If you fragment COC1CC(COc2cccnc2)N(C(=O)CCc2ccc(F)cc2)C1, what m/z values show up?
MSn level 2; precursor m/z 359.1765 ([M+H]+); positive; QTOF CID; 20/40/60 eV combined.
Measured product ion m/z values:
strong (>30%): 264.1406
medium (5-30%): 82.0656 109.0452 114.0918
weak (<5%): 123.0610
CCS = 176.6
